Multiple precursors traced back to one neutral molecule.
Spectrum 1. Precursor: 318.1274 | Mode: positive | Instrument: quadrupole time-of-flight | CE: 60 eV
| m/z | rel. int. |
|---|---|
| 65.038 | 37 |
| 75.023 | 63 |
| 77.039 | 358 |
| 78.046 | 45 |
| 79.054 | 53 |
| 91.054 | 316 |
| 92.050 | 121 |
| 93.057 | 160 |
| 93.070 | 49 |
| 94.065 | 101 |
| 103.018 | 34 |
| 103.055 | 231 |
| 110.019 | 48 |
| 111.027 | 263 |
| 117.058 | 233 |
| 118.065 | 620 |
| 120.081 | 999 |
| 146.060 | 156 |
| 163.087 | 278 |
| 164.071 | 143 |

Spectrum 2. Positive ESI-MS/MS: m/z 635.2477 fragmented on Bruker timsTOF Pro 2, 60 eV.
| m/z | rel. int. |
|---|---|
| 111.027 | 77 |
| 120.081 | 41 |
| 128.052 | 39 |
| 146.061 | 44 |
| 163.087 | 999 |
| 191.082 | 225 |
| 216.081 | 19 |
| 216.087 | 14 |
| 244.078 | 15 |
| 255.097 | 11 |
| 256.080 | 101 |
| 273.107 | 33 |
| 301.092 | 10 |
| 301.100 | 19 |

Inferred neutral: 317.1201 from 318.1274 as [M+H]+, 317.1202 from 635.2477 as [2M+H]+
1. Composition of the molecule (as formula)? C16H19N3O2S
2. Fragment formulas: from the [2M+H]+ precursor, 256.080 C15H14NOS+, 191.082 C10H11N2O2+, 163.087 C9H11N2O+, 146.061 C9H8NO+, 111.027 C6H7S+
3. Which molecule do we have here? 3-[(1-{[2-(thiophen-2-yl)ethyl]carbamoyl}ethyl)amino]benzamide
4. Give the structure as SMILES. CC(Nc1cccc(C(N)=O)c1)C(=O)NCCc1cccs1
